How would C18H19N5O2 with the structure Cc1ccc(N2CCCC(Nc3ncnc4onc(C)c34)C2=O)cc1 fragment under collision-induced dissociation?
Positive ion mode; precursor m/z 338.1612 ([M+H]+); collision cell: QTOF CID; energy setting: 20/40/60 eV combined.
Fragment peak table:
91.0550 <9%>
107.0249 <4%>
118.0660 <9%>
120.0818 <5%>
151.0626 <3%>
158.0974 <5%>
160.1133 <92%>
188.1085 <5%>
203.0939 <18%>
231.0887 <7%>
307.1202 <3%>
338.1616 <100%>
CCS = 184.8
